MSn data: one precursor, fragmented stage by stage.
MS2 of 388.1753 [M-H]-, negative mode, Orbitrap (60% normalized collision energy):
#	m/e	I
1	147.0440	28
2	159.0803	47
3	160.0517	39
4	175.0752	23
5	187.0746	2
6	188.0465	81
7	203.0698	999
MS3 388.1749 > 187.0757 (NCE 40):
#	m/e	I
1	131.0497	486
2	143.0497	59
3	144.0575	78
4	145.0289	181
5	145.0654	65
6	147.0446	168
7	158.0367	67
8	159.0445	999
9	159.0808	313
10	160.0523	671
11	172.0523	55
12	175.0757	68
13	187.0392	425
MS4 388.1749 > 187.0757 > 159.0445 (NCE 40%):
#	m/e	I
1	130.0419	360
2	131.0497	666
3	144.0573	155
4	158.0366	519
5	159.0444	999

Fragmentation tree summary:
C21H26NO6- -(C9H15NO4)-> C12H11O2- -(C2H4)-> C10H7O2-
formula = C21H27NO6
smiles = CCc1cc(=O)oc2c(C)c(OC(C)C(=O)NC(CC(C)C)C(=O)O)ccc12
name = EiM07-16861
